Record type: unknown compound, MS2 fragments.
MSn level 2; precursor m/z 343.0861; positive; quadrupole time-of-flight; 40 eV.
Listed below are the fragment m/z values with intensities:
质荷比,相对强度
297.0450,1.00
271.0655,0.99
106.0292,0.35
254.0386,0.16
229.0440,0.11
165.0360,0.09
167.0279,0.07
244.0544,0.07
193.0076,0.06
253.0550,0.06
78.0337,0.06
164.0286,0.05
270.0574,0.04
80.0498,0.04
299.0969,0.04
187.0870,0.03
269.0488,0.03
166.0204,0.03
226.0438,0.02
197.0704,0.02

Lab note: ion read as [M+H]+, so M = 343.0861 - 1.0073 = 342.0788 Da.
Accurate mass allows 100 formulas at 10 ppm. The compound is C16H14N4O3S (+0.5 ppm, 12 rings plus double bonds).
Identify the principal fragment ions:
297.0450 C14H9N4O2S+, loss of ethanol (C2H6O)
271.0655 C13H11N4OS+, loss of C3H4O2
254.0386 C13H8N3OS+, loss of C3H7NO2
167.0279 C7H7N2OS+, loss of C9H8N2O2
106.0292 C6H4NO+, loss of C10H11N3O2S
Which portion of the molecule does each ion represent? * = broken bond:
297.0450 *C(=O)Nc1nc2ccc(NC(=O)c3cccnc3)cc2s1
271.0655 *Nc1nc2ccc(NC(=O)c3cccnc3)cc2s1
254.0386 *c1nc2ccc(NC(=O)c3cccnc3)cc2s1
106.0292 *C(=O)c1cccnc1
Answer: C16H14N4O3S, c1ccc(C(=O)Nc2ccc3nc(NC(=O)OCC)sc3c2)cn1
